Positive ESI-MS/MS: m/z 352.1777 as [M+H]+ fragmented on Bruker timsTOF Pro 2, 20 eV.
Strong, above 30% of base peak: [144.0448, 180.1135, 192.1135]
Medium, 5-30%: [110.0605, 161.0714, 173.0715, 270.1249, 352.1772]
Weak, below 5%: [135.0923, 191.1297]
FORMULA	C19H21N5O2
SMILES	CN1C(=O)CC(CNC(=O)c2cc3ccccn3c2)C1c1cnn(C)c1
